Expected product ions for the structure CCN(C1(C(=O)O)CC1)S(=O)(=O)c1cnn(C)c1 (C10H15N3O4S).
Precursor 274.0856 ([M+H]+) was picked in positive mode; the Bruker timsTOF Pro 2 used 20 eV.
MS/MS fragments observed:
(82.066, 2) "C5H8N+"|(83.061, 7) "C4H7N2+"|(83.074, 5) "C5H9N+"|(84.082, 23) "C5H10N+"|(95.061, 27)|(109.076, 19)|(112.077, 6) "C6H10NO+"|(128.071, 3) "C6H10NO2+"|(129.013, 3) "C4H5N2OS+"|(136.088, 7)|(145.007, 25) "C4H5N2O2S+"|(147.023, 4) "C4H7N2O2S+"|(164.038, 7) "C5H10NO3S+"|(164.119, 28)|(228.081, 81) "C9H14N3O2S+"|(274.087, 100) "C10H16N3O4S+"
